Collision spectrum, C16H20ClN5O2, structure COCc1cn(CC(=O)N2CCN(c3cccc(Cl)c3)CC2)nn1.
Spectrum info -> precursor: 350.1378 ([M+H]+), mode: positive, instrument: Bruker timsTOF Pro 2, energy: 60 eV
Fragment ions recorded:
mass/charge:
110.9998; 117.0579; 118.0650; 125.0156; 130.0655; 131.0731; 132.0775; 138.0108; 140.0263; 144.0792; 154.0421; 166.0422
Int.:
79; 31; 27; 27; 42; 49; 39; 100; 31; 22; 30; 40
